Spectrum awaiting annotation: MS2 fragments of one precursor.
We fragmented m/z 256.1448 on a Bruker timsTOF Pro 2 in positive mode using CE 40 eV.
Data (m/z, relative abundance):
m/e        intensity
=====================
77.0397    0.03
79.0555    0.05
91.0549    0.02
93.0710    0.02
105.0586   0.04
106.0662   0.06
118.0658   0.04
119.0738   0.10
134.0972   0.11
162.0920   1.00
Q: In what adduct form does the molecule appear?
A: [M+H]+
Q: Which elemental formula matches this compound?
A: C15H17N3O
Q: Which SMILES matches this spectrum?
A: c1cncc(NC(=O)c2ccc(N(C)CC)cc2)c1
